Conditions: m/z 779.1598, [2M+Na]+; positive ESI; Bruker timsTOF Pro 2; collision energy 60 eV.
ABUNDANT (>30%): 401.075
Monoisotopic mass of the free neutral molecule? 378.0850. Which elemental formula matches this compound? C18H16F2N2O3S.
